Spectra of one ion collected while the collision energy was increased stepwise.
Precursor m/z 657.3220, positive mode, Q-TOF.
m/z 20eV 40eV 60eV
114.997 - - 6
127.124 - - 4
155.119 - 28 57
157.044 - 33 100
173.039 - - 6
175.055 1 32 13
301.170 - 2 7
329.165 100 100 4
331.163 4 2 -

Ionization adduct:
[2M+H]+
Fragment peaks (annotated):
157.044 C6H9N2OS+; 155.119 C8H15N2O+
Formula:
C14H24N4O3S
Give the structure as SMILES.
CC1C(C)N(S(=O)(=O)c2cn(C(C)C)cn2)C(C)C(=O)N1C
Compound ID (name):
1,3,5,6-tetramethyl-4-{[1-(propan-2-yl)-1H-imidazol-4-yl]sulfonyl}piperazin-2-one
